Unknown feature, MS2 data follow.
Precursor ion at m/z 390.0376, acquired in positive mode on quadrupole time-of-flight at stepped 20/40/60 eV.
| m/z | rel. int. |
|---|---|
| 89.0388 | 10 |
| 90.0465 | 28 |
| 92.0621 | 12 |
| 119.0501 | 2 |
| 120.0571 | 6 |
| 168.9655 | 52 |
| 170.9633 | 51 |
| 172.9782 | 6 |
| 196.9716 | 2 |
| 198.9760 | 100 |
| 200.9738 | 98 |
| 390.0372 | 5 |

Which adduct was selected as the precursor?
[M+H]+
Give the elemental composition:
C15H20BrNO4S
Predicted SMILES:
COc1ccc(Br)cc1CN(C)C(=O)CC1CCS(=O)(=O)C1
